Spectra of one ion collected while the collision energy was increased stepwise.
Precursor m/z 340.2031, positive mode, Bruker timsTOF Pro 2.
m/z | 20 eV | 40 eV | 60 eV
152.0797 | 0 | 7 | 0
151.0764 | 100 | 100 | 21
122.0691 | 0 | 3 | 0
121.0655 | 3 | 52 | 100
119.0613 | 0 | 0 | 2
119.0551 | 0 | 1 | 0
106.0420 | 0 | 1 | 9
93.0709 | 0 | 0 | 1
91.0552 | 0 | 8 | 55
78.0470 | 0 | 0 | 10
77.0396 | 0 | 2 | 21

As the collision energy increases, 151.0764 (C9H11O2+) gives way to 121.0655 (C8H9O+) as the dominant ion.
Question: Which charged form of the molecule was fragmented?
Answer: [M+H]+
Question: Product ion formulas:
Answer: 151.0764 C9H11O2+, 121.0655 C8H9O+, 91.0552 C7H7+, 77.0396 C6H5+
Question: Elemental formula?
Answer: C20H25N3O2
Question: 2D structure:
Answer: COc1ccc(CNC(c2nc3ccccc3[nH]2)C(C)C)c(OC)c1
